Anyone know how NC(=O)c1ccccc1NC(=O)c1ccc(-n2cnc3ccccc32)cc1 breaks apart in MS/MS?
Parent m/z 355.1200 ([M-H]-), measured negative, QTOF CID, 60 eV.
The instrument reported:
92.051  40 C6H6N- / 117.046  1000 C7H5N2- / 192.069  97 C13H8N2- / 193.078  468 C13H9N2- / 218.074  321 C14H8N3- /
337.109  197 C21H13N4O-
